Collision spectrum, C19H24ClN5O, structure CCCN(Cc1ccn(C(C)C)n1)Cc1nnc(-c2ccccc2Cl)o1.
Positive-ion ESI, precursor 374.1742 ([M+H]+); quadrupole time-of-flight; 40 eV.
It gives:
| m/z | rel. int. | ion |
|---|---|---|
| 123.092 | 100 | C7H11N2+ |
| 81.045 | 33 | C4H5N2+ |
| 194.166 | 7 | C11H20N3+ |
Collision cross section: 191.4
